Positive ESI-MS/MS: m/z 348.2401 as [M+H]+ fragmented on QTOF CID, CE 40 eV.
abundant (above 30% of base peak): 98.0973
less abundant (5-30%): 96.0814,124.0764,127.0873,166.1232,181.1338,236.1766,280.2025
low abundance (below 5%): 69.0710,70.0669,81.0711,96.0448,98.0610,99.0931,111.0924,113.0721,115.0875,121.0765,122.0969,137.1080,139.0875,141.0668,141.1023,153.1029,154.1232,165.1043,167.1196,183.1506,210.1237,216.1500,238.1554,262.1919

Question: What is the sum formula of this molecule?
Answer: C18H29N5O2
Question: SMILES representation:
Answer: CC1CN(C(=O)CC(C)n2ccnc2)CCC1NC1CCCNC1=O
